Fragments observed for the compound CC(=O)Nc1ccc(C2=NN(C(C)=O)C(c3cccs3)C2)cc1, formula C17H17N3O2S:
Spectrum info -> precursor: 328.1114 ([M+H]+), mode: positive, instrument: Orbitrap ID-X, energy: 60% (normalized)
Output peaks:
107.0487	8
109.0105	6	C6H5S+
112.0214	4	C5H6NS+
133.0758	19	C8H9N2+
134.0597	15	C8H8NO+
135.0437	36
160.0867	100	C9H10N3+
161.0709	6	C9H9N2O+
178.0860	13
184.0867	5	C11H10N3+
202.0973	46	C11H12N3O+
227.0634	5	C13H11N2S+
